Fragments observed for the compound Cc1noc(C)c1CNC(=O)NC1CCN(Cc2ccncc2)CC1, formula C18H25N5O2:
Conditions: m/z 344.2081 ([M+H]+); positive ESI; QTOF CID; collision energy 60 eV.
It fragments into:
INTENSE, > 30 %: 92.050 [C6H6N+]
MODERATE, 5–30 %: 80.050 [C5H6N+] 106.066 [C7H8N+] 121.076 [C7H9N2+] 147.098 175.124 [C11H15N2+]
FAINT, ≤ 5 %: 68.050 [C4H6N+] 82.066 [C5H8N+] 94.066 [C6H8N+] 98.061 [C5H8NO+] 110.061 [C6H8NO+] 119.062 [C7H7N2+] 125.071 [C6H9N2O+] 130.065 [C9H8N+] 139.087 [C7H11N2O+] 146.098 [C10H12N+]
Collision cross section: 184.1
